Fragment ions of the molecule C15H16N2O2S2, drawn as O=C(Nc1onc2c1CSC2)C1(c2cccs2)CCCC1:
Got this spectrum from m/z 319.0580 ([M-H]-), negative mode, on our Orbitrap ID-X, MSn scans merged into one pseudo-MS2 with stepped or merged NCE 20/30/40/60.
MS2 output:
[41.9983, 302](CNO-) [52.0190, 784](C3H2N-) [65.9983, 33](C3NO-) [71.9908, 51] [79.0063, 42](C4HNO-) [122.0122, 402](C5H2N2O2-) [220.0438, 21](C11H10NO2S-) [245.0752, 73](C13H13N2OS-) [273.0701, 999](C14H13N2O2S-) [319.0570, 343](C15H15N2O2S2-)
